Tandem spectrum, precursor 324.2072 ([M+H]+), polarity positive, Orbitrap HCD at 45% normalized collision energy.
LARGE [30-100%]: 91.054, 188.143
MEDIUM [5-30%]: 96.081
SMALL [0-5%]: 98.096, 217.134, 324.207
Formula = C20H25N3O
Smiles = O=c1ccc(C2CC2)nn1CC1CCN(Cc2ccccc2)CC1
